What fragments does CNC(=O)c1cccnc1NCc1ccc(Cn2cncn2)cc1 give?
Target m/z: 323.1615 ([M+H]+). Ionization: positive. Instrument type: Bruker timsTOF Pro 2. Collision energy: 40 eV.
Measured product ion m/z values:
    peak_mz = 91.0546 relInt = 10 ann = C7H7+
    peak_mz = 118.0657 relInt = 34 ann = C8H8N+
    peak_mz = 128.0502 relInt = 3
    peak_mz = 145.0768 relInt = 15
    peak_mz = 168.0813 relInt = 3 ann = C12H10N+
    peak_mz = 172.0878 relInt = 13 ann = C10H10N3+
    peak_mz = 180.0709 relInt = 5 ann = C12H8N2+
    peak_mz = 194.0845 relInt = 6 ann = C13H10N2+
    peak_mz = 195.0926 relInt = 71 ann = C13H11N2+
    peak_mz = 196.0908 relInt = 11
    peak_mz = 205.0775 relInt = 3 ann = C14H9N2+
    peak_mz = 208.0644 relInt = 6
    peak_mz = 223.0876 relInt = 100 ann = C14H11N2O+
    peak_mz = 254.1298 relInt = 2 ann = C15H16N3O+
CCS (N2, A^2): 178.9
